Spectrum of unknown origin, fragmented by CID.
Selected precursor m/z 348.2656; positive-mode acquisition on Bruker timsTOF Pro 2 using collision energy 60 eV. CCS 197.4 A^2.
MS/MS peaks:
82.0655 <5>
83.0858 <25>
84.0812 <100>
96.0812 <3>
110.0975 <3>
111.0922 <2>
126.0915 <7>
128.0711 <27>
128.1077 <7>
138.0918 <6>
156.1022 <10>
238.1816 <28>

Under [M+H]+, neutral M equals 348.2656 - 1.0073 = 347.2583 Da.
Note: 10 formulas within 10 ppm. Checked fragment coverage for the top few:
C17H34FN3O3 -0.3 ppm, 85%
C20H33N3O2 +3.0 ppm, 100%
C17H37N3O2S -6.7 ppm, 85%
C13H30FN9O +7.5 ppm, 88%
Preferred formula C20H33N3O2 -- +3.0 ppm, RDBE 6, strongest fragment support.
Diagnostic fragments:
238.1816 C14H24NO2+, loss of C6H10N2
156.1022 C8H14NO2+, loss of C12H20N2
128.1077 C7H14NO+, loss of C13H20N2O
128.0711 C6H10NO2+, loss of C14H24N2
126.0915 C7H12NO+, loss of C13H22N2O
84.0812 C5H10N+, loss of C15H24N2O2; tetrahydropyridinium (piperidine type)
83.0858 C6H11+, loss of C14H23N3O2
The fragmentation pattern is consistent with C(CC(=O)N1CCC(OC2CCCCC2)CC1)n1ccnc1C(C)C, formula C20H33N3O2.
